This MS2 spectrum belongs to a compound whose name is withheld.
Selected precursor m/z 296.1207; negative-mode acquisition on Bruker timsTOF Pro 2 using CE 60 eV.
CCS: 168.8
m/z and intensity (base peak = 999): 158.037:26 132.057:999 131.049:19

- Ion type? [M-H]-
- What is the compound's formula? C17H16FN3O
- Elucidated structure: CC(CC(=O)Nc1nc2ccccc2[nH]1)c1ccc(F)cc1
